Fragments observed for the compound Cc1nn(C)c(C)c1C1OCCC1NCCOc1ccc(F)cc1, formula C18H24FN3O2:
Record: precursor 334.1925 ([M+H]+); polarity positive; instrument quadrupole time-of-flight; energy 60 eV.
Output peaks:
MZ,Abundance,annotation
91.0547,11,C7H7+
95.0294,16,C6H4F+
109.0450,15,C7H6F+
109.0765,13,C6H9N2+
111.0919,100,C6H11N2+
123.0921,72,C7H11N2+
137.1078,24,C8H13N2+
139.0871,53,C7H11N2O+
CCS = 170.9
